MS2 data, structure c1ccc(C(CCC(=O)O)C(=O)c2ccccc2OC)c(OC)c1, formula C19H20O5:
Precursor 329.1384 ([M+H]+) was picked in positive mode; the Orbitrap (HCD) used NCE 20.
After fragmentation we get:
strong (>30%): 175.0755 265.1223
medium (5-30%): 121.0647 135.0441 137.0596 203.0704 283.1331 293.1175 311.1279
weak (<5%): 147.0804 161.0597 185.0598 250.0991 251.1070 269.1174 275.1071
